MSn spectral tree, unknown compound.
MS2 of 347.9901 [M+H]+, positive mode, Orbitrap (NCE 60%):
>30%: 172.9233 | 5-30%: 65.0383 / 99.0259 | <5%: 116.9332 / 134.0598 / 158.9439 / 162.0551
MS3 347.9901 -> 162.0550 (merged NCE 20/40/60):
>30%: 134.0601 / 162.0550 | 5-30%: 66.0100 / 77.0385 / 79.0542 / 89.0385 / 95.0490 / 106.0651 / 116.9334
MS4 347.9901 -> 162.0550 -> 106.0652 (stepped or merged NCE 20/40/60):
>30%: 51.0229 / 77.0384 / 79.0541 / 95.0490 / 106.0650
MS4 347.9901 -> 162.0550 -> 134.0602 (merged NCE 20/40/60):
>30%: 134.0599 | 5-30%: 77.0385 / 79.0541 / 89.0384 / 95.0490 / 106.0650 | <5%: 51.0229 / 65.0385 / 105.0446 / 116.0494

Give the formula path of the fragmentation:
C12H15BrNO4S+ -(C3H7BrO2S)-> C9H8NO2+ -(C2O2)-> C7H8N+
C12H15BrNO4S+ -(C3H7BrO2S)-> C9H8NO2+ -(CO)-> C8H8NO+
Formula	C12H14BrNO4S
Smiles	COC(=O)CSC1CCN(C(=O)c2ccc(Br)o2)C1
